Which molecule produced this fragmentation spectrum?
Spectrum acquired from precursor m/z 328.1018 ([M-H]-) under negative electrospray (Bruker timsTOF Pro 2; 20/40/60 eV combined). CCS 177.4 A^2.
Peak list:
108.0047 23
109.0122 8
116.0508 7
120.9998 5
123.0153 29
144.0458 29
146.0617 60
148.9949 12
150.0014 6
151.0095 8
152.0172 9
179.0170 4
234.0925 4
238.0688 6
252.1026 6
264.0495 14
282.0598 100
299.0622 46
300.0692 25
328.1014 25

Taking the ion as [M-H]-, the neutral mass is 328.1018 + 1.0073 = 329.1091 Da.
58 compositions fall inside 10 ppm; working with C18H19NO3S (+1.6 ppm; RDBE 10).
Interpretation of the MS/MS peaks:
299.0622 C16H13NO3S-, loss of C2H5
282.0598 C16H12NO2S-, loss of C2H6O
146.0617 C9H8NO-, loss of C9H10O2S
144.0458 C9H6NO-, loss of C9H12O2S
123.0153 C6H5NS-, loss of C12H13O3
Substructure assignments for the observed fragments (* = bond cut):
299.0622 *S(=O)c1ccccc1C(=O)NC1c2ccccc2CC1O
282.0598 *C1Cc2ccccc2C1NC(=O)c1ccccc1S(*)=O
146.0617 *NC1c2ccccc2CC1O
Result: 2-(ethanesulfinyl)-N-[(1R,2S)-2-hydroxy-2,3-dihydro-1H-inden-1-yl]benzamide | C18H19NO3S | CCS(=O)c1ccccc1C(=O)NC1c2ccccc2CC1O
